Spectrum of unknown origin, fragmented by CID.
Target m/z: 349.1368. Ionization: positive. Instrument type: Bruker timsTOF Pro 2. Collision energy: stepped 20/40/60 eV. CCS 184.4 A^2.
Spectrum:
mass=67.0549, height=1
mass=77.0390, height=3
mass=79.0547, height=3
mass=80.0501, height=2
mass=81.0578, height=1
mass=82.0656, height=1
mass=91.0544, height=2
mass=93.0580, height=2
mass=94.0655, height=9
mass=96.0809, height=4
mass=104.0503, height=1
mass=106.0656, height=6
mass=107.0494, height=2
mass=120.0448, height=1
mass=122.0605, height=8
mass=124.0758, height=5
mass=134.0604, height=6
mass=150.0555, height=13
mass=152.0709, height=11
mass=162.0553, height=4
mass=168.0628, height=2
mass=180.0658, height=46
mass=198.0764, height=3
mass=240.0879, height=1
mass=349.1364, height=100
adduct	[M+H]+
precursor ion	C18H19F2N2O3+
fragments	180.0658 C9H10NO3+, 152.0709 C8H10NO2+, 150.0555 C8H8NO2+, 134.0604 C8H8NO+, 124.0758 C7H10NO+, 122.0605 C7H8NO+, 106.0656 C7H8N+, 94.0655 C6H8N+
formula	C18H18F2N2O3
rdbe	10
groups	amide; benzene ring; aryl fluoride
smiles	O=C(c1coc(C2CCOCC2)n1)N1CCc2c(F)cc(F)cc2C1
name	5,7-difluoro-2-[2-(oxan-4-yl)-1,3-oxazole-4-carbonyl]-1,2,3,4-tetrahydroisoquinoline
